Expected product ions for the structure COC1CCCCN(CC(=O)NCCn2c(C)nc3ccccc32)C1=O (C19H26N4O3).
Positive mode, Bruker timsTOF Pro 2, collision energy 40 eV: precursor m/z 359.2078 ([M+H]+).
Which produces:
above 30% of base peak: 96.081 [C6H10N+],98.097 [C6H12N+],128.107 [C7H14NO+],133.076 [C8H9N2+],156.102 [C8H14NO2+],167.118 [C9H15N2O+]
5-30%: 227.139 [C11H19N2O3+]
below 5%: 124.076 [C7H10NO+],176.119 [C10H14N3+]
CCS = 174.4
